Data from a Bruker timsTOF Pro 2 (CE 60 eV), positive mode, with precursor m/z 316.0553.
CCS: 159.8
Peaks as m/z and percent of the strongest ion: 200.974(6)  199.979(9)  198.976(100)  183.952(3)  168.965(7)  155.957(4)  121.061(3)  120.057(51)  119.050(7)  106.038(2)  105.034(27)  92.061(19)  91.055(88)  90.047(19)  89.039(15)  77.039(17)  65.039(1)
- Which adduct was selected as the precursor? [M+H]+
- Exact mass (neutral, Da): 315.0470
- Report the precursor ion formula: C13H19BrNO3+
- Propose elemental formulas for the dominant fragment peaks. 198.976 C8H8BrO+; 120.057 C8H8O+; 91.055 C7H7+
- Which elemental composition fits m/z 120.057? C8H8O+
- Lost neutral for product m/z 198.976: C5H11NO2
- Characteristic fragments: 91.055 = benzyl/tropylium; 77.039 = phenyl
- Composition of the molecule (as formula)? C13H18BrNO3
- Total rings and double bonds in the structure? 5
- Please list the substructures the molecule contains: alcohol; methoxy; tertiary amine; benzene ring; pyrrolidine; aryl bromide
- Which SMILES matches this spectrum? COc1ccc(CN2CC(O)CC2CO)c(Br)c1
